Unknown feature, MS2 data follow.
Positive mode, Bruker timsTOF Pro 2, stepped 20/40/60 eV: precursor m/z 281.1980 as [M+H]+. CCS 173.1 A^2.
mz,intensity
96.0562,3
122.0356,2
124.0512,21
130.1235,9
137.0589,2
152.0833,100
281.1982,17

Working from [M+H]+: M = 281.1980 - 1.0073 = 280.1907 Da.
We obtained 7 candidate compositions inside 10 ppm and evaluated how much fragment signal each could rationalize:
C11H25FN4O3 -1.2 ppm, 98%
C14H24N4O2 +2.8 ppm, 100%
C12H29N2O3P -3.1 ppm, 98%
Fragment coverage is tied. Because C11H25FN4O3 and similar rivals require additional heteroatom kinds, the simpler C14H24N4O2 is chosen (+2.8 ppm; RDBE 5).
Fragments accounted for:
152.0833 C7H10N3O+, loss of C7H15NO
130.1235 C7H16NO+, loss of C7H9N3O
124.0512 C5H6N3O+, loss of C9H19NO
Likely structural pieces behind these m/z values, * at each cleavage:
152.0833 *C(=O)Nc1cc(CC)nn1C
130.1235 *N1CCOC(C)(CC)C1
124.0512 *C(=O)Nc1cc(*)nn1C
Pretty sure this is CCc1cc(NC(=O)N2CCOC(C)(CC)C2)n(C)n1 - formula checks out as C14H24N4O2.
Configuration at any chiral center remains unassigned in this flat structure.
